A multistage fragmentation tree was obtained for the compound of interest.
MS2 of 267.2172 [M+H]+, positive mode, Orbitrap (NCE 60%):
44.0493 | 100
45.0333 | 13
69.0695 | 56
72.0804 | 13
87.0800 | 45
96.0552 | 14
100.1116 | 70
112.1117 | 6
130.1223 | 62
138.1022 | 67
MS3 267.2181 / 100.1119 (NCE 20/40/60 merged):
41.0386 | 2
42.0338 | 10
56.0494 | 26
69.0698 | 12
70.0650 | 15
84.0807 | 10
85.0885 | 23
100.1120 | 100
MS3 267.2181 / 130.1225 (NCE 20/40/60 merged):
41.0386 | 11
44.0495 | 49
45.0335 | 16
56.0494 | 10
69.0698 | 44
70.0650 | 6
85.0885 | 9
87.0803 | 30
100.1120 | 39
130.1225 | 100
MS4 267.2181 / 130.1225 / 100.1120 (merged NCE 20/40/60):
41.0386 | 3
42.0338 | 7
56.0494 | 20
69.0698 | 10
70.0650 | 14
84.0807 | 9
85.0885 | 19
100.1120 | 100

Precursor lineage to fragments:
C14H27N4O+, minus C8H13N3O gives C6H14N+
C14H27N4O+, minus C7H11N3 gives C7H16NO+, minus CH2O gives C6H14N+
Empirical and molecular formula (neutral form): C14H26N4O. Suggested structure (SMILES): CC(N(C)Cc1nnc2n1CCCCC2)C(C)(C)O.
